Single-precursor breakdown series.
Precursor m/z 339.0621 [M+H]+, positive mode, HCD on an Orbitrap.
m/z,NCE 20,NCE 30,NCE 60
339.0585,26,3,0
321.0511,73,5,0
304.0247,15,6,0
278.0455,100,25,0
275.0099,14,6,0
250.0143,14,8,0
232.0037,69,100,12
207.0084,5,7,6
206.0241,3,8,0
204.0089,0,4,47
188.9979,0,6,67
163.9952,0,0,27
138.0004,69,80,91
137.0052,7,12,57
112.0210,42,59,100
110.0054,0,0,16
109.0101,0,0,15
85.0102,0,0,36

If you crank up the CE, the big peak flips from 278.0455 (C11H11F3NO2S+) to 112.0210 (C5H6NS+).
1. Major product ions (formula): 321.0511 C12H12F3N2O3S+, 304.0247 C12H9F3NO3S+, 278.0455 C11H11F3NO2S+, 275.0099 C10H6F3N2O2S+, 250.0143 C9H7F3NO2S+, 232.0037 C9H5F3NOS+, 204.0089 C8H5F3NS+, 188.9979 C8H4F3S+
2. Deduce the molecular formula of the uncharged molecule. C12H13F3N2O4S
3. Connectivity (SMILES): CCOC(=O)C1C(c2cccs2)NC(=O)NC1(O)C(F)(F)F
